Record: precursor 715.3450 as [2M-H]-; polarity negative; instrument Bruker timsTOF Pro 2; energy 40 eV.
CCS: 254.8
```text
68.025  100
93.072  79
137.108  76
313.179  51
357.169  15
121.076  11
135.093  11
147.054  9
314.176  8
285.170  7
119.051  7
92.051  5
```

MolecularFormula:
C17H22N6O3
Which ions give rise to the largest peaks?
357.169 C17H21N6O3-; 313.179 C16H21N6O-; 135.093 C8H11N2-; 121.076 C7H9N2-; 119.051 C8H7O-; 93.072 C7H9-; 92.051 C6H6N-; 68.025 C2H2N3-
Annotation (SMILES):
C#CCCC1(CCC(=O)NC2CCCCC2n2cc(C(=O)O)nn2)N=N1
